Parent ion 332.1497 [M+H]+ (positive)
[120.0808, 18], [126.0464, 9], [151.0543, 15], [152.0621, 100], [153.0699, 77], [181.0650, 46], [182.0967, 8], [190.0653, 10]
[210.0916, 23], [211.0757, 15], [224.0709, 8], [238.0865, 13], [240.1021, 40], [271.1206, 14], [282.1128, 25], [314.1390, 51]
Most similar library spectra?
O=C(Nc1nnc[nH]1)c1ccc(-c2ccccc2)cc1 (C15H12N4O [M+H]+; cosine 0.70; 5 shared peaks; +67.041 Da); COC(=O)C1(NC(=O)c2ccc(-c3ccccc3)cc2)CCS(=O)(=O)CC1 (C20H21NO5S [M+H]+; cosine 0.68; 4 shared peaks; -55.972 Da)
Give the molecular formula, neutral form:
C18H21NO5
Write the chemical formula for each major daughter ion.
314.1390 C18H20NO4+, 282.1128 C17H16NO3+, 271.1206 C16H17NO3+, 240.1021 C15H14NO2+, 211.0757 C14H11O2+, 210.0916 C14H12NO+, 181.0650 C13H9O+, 120.0808 C8H10N+
Total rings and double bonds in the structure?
9
What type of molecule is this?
Tazettine-type amaryllidaceae alkaloids
Predicted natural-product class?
Alkaloids; Tyrosine alkaloids; Amarylidaceae alkaloids
Substance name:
Tazettine
Suggested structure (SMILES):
COC1C=CC23c4cc5c(cc4COC2(O)CN(C)C3C1)OCO5
Taxa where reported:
Lycoris radiata, Hippeastrum puniceum, Narcissus tazetta, Ungernia vvedenskyi, among others
Which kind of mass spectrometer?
Orbitrap ID-X, MSn scans merged into one pseudo-MS2
Collision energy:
stepped or merged NCE 20/30/40/60
